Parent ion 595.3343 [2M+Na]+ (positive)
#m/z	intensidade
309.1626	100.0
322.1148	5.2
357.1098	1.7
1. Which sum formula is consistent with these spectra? C14H26N2O2S
2. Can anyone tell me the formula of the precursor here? C28H52N4NaO4S2+
3. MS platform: Bruker timsTOF Pro 2
4. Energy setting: stepped 20/40/60 eV
5. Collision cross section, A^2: 246.0
